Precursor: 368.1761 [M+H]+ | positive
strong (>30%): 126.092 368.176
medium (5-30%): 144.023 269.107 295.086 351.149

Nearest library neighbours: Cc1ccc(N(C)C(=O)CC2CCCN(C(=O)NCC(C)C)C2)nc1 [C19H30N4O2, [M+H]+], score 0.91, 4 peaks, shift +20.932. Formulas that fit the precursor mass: C16H25N5O3S (+2.8 ppm), C16H25F4N3S (-4.7 ppm), C11H26ClN9OS (+5.1 ppm); 56 CHNOPSFCl formulas within 10 ppm. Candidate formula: C16H25N5O3S. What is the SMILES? CC(C)CNC(=O)N1CCCC(CC(=O)Nc2ncc(C(N)=O)s2)C1. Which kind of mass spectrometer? Bruker timsTOF Pro 2. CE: 20 eV. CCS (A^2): 190.6.
